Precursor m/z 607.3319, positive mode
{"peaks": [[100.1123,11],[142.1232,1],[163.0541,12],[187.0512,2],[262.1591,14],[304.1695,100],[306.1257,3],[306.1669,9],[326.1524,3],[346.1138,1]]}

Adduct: [2M+H]+
Formula: C13H25N3O3S
Fragments: 100.1123 C6H14N+
Groups: amide, sulfonamide, piperidine
Smiles: O=C(C)N1CCCN(S(=O)(=O)N2CCCC(C)C2)CC1
Instrument: Bruker timsTOF Pro 2
Collision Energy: 40 eV
Ccs: 241.4
